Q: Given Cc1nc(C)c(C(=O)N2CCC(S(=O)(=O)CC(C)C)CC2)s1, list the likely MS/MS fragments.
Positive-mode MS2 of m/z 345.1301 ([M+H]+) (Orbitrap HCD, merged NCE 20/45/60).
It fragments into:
strong (>30%): 345.1296 [C15H25N2O3S2+] 223.0901 [C11H15N2OS+]
medium (5-30%): 127.0449 [C6H9NS+] 84.0806 [C5H10N+] 169.0430 [C7H9N2OS+] 140.0164 [C6H6NOS+] 113.0293 [C5H7NS+] 155.0636 [C7H11N2S+] 183.0587 [C8H11N2OS+]
weak (<5%): 191.1179 140.0528 [C7H10NS+] 126.0371
